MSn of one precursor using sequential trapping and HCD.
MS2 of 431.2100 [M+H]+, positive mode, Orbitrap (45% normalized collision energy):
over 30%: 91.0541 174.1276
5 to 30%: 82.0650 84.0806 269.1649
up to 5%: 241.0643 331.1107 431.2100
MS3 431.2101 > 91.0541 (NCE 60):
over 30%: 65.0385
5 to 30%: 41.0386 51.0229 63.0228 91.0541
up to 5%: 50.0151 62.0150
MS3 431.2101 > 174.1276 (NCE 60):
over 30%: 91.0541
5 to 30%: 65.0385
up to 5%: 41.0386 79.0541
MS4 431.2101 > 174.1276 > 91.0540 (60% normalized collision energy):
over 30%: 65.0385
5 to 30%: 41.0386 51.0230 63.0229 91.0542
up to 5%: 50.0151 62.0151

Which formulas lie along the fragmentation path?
C22H31N4O3S+ -(C15H24N4O3S)-> C7H7+
C22H31N4O3S+ -(C10H15N3O3S)-> C12H16N+ -(C5H9N)-> C7H7+
FORMULA: C22H30N4O3S
SMILES: n12cc(S(=O)(=O)NC3CCN(Cc4ccccc4)CC3)cc1C(=O)N(CC)CCC2
NAME: N-(1-BENZYLPIPERIDIN-4-YL)-2-ETHYL-1-OXO-1H,2H,3H,4H,5H-PYRROLO[1,2-A][1,4]DIAZEPINE-8-SULFONAMIDE
